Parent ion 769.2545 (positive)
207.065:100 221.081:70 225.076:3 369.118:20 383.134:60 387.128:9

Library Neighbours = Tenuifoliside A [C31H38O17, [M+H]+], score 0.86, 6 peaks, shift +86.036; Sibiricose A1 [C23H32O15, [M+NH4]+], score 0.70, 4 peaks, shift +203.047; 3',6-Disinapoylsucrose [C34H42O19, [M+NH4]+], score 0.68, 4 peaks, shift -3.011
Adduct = [M+H]+
Formula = C35H44O19
Fragments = 383.134 C18H23O9+; 221.081 C12H13O4+; 207.065 C11H11O4+
Rdbe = 14
Class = Phenylpropanoids and polyketides > Cinnamic acids and derivatives
Np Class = Shikimates and Phenylpropanoids / Lignans
Groups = ester; phenol; alcohol; methoxy; glycoside; benzene ring
Smiles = COc1cc(C=CC(=O)OCC2OC(OC3(CO)OC(CO)C(O)C3OC(=O)C=Cc3cc(OC)c(OC)c(OC)c3)C(O)C(O)C2O)cc(OC)c1O
Name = Tenuifoliside C
Instrument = Orbitrap ID-X
Collision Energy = 15% (normalized)
